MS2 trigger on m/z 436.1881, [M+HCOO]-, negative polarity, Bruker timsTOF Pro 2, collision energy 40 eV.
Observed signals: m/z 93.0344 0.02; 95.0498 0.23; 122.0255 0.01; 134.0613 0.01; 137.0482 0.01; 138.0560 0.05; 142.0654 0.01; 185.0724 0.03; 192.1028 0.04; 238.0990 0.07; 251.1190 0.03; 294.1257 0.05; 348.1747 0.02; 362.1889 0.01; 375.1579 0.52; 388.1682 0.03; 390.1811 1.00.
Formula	C23H25N3O3
Smiles	Cc1cc(C(=O)NC2CCN(C(=O)c3cc4ccccc4nc3C)CC2)c(C)o1
Name	2,5-dimethyl-N-[1-(2-methylquinoline-3-carbonyl)piperidin-4-yl]furan-3-carboxamide
